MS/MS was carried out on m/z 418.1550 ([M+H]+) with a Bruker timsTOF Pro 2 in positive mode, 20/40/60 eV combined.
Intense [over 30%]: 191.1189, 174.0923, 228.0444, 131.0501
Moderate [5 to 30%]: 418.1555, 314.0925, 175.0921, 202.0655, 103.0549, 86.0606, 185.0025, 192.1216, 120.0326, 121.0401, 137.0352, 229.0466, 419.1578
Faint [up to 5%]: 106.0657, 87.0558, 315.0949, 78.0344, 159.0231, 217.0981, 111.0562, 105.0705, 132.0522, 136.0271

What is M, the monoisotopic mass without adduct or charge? 417.1471
Which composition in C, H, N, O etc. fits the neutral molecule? C19H23N5O4S
Output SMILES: CN(C)S(=O)(=O)c1ccc(NC(=O)N2CCNC(=O)CC2c2ccccc2)nc1
